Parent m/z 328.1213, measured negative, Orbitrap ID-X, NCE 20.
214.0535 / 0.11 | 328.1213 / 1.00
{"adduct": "[M-H]-", "formula": "C15H23NO5S", "precursor_ion": "C15H22NO5S-", "smiles": "COc1cc(C)c(C)cc1S(=O)(=O)NCC1(O)CCOCC1"}
